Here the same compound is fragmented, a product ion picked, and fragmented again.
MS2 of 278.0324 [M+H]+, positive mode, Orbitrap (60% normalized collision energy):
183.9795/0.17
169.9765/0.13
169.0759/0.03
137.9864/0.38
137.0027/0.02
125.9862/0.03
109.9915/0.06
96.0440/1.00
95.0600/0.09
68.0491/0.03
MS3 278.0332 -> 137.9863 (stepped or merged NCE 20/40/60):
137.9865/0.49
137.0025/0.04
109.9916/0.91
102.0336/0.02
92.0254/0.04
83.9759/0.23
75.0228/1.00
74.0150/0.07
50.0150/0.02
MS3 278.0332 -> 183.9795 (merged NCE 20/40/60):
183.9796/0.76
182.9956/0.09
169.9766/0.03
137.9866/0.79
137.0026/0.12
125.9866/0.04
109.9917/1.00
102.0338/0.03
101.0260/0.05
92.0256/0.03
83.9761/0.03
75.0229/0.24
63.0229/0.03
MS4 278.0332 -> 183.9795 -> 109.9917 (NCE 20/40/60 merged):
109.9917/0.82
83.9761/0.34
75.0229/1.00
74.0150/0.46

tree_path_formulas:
C12H9ClN3O3+ -(C5H6N2)-> C7H3ClNO3+ -(CNO3)-> C6H3Cl+
1. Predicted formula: C12H8ClN3O3
2. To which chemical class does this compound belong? Benzenoids > Benzene and substituted derivatives > Benzoic acids and derivatives
3. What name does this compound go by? 2-Chloro-5-nitro-N-4-pyridinylbenzamide
4. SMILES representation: O=C(Nc1ccncc1)c1cc([N+](=O)[O-])ccc1Cl
